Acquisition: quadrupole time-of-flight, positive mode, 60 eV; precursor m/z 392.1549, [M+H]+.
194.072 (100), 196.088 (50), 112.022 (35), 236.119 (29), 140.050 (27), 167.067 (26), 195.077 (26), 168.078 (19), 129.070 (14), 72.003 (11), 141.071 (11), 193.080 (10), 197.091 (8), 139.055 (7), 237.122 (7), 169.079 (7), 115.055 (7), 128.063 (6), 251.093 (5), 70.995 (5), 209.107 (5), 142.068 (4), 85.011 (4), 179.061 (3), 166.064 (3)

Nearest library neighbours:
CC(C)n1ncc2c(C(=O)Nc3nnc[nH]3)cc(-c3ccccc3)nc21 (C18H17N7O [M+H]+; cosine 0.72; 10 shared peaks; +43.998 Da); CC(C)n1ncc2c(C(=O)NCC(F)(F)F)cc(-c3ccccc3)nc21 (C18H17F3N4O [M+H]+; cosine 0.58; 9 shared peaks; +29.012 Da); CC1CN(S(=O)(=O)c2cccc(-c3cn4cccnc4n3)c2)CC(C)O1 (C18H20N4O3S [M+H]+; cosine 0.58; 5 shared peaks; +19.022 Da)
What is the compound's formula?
C21H21N5OS
Which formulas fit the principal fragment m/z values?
251.093 C14H11N4O+; 236.119 C15H14N3+; 196.088 C12H10N3+; 194.072 C12H8N3+; 112.022 C5H6NS+
Canonical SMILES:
Cc1csc(CNC(=O)c2cc(-c3ccccc3)nc3c2cnn3C(C)C)n1
